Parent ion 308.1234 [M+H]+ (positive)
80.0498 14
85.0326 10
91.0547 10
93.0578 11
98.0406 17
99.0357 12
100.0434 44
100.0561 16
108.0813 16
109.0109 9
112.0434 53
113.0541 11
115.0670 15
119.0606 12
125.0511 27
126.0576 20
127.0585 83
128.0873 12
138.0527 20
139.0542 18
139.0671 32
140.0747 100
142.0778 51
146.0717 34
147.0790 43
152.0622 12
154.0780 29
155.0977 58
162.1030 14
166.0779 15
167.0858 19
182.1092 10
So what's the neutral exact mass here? 307.1155
Elemental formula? C15H18FN3OS
What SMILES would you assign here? CCc1ncnc(N2CC(C)OC(c3ccsc3)C2)c1F
Best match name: 4-(6-ethyl-5-fluoropyrimidin-4-yl)-2-methyl-6-(thiophen-3-yl)morpholine
Instrument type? Bruker timsTOF Pro 2
Collision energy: 60 eV
CCS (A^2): 174.6
